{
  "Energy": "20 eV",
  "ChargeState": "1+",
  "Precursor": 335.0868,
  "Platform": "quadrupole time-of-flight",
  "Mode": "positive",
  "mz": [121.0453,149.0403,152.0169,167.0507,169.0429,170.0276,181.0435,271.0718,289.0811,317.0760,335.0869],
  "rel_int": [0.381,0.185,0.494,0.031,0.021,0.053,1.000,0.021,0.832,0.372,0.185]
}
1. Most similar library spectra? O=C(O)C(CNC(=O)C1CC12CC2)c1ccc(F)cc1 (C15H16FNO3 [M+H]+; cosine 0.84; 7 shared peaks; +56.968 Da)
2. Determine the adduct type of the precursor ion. [M+H]+
3. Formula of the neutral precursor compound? C16H15FN2O3S
4. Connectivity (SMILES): c1(C2CC2)nc(C(=O)NCC(C(=O)O)c2ccc(F)cc2)cs1
